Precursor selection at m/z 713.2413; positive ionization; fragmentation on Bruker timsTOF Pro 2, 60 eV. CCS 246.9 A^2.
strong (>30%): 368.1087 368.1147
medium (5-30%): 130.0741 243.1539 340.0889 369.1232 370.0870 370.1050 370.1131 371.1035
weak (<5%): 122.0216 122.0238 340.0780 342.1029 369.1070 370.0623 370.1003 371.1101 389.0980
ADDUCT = [2M+Na]+
NEUTRAL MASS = 345.1244
FORMULA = C18H20ClN3O2
PRECURSOR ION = C36H40Cl2N6NaO4+
SMILES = O=C(CCc1nc(C2CC2)no1)NC1(c2ccc(Cl)cc2)CCC1
